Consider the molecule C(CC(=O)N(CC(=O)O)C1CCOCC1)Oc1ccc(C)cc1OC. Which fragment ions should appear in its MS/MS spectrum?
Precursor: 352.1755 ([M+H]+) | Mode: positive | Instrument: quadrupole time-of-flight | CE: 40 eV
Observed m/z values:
mz	136.0527	151.0758	160.0977	88.0402	130.0508	193.0869	85.0654	102.0553	123.0810	84.0450	214.1076	135.0448	114.0551	112.0396	119.0497	114.0924
Relative intensity	100.0	47.5	21.8	15.5	14.4	11.3	8.2	7.8	6.8	6.3	4.8	4.0	3.4	2.6	2.3	2.1
annotation	C8H8O2+	C9H11O2+	C7H14NO3+	C3H6NO2+	C5H8NO3+	C11H13O3+	C5H9O+	C4H8NO2+	C8H11O+	C4H6NO+	C10H16NO4+	C8H7O2+	C5H8NO2+	C5H6NO2+	C8H7O+	C6H12NO+
